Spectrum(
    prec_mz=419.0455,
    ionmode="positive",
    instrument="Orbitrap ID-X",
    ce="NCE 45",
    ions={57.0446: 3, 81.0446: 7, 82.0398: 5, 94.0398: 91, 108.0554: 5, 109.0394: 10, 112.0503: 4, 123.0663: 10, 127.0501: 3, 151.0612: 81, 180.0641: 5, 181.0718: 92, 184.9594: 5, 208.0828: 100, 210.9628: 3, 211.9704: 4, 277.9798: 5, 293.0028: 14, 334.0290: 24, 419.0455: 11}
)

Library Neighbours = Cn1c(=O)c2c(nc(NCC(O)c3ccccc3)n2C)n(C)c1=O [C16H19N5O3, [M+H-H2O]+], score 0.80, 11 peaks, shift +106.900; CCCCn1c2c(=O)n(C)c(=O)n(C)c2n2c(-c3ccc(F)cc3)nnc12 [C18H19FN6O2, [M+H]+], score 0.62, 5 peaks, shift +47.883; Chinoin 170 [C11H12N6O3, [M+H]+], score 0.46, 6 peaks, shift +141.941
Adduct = [M+H]+
Neutral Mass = 418.0389
Formula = C16H15BrN6O3
Smiles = COc1ccc(Br)cc1-c1nnc2n(C)c3c(=O)n(C)c(=O)n(C)c3n12
